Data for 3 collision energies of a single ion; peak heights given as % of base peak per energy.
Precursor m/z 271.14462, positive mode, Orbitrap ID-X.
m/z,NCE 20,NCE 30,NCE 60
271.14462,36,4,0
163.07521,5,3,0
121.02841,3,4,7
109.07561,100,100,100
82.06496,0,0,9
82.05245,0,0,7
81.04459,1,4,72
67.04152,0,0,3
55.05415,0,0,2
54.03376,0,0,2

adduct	[M+H]+
formula	C16H18N2O2
class	Carbonyl compounds
smiles	O=C(c1ccc(OCCCc2cnc[nH]2)cc1)C1CC1
name	ciproxifan
